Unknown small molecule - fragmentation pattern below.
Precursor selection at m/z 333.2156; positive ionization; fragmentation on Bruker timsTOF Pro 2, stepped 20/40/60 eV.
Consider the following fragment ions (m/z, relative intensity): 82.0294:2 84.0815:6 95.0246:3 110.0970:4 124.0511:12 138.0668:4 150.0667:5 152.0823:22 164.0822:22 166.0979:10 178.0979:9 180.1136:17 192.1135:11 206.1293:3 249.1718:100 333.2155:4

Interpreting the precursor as [M+H]+ gives M = 333.2156 - 1.0073, i.e. 332.2083 Da.
Formula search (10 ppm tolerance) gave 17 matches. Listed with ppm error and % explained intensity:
C17H27F3N2O +2.3 ppm, 100%
C15H24N8O +3.1 ppm, 100%
C19H28N2O3 -5.0 ppm, 100%
Spectrum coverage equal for C15H24N8O and C19H28N2O3. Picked C15H24N8O, +3.1 ppm, RDBE 8.
Candidate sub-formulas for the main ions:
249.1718 C13H21N4O+, loss of C2H4N4
192.1135 C10H14N3O+, loss of C5H11N5
180.1136 C9H14N3O+, loss of C6H11N5
178.0979 C9H12N3O+, loss of C6H13N5
166.0979 C8H12N3O+, loss of C7H13N5
164.0822 C8H10N3O+, loss of C7H15N5
152.0823 C7H10N3O+, loss of C8H15N5
124.0511 C5H6N3O+, loss of C10H19N5
84.0815 C5H10N+, loss of C10H15N7O
Substructure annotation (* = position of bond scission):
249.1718 *C(C)N1CCCN(c2nccc(OCC)n2)CC1
We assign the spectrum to 1-(4-ethoxypyrimidin-2-yl)-4-[1-(1-methyl-1H-1,2,3,4-tetrazol-5-yl)ethyl]-1,4-diazepane, formula C15H24N8O, SMILES CCOc1ccnc(N2CCCN(C(C)c3nnnn3C)CC2)n1.
